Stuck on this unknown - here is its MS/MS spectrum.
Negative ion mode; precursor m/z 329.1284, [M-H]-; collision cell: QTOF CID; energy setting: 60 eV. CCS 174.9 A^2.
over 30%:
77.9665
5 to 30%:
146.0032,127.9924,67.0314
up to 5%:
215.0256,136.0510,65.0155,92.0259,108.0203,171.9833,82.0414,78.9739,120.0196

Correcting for [M-H]-, the parent compound comes out at 329.1284 + 1.0073 = 330.1357 Da.
Mass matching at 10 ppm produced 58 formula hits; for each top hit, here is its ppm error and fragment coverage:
C13H22N4O4S -1.5 ppm, 100%
C12H20FN6O2P -3.8 ppm, 100%
C11H27N2O5PS -6.5 ppm, 97%
Tie-break: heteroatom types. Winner C13H22N4O4S (-1.5 ppm, RDBE 5); runner-up C12H20FN6O2P needs more element kinds.
Subformula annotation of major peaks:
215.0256 C6H7N4O3S-, loss of C7H14O
146.0032 C3H4N3O2S-, loss of C10H17NO2
136.0510 C6H6N3O-, loss of C7H15NO3S
127.9924 C3H2N3OS-, loss of C10H19NO3
77.9665 NO2S-, loss of C13H21N3O2
67.0314 C3H3N2-, loss of C10H18N2O4S
Annotation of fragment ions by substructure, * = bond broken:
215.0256 *CC(*)NC(=O)c1c[nH]nc1S(N)(=O)=O
146.0032 *c1c[nH]nc1S(N)(=O)=O
77.9665 *S(N)(=O)=O
67.0314 *c1c[nH]nc1*
Answer: C13H22N4O4S, n1[nH]cc(C(=O)NC2CC(OC)C2(CC)CC)c1S(N)(=O)=O
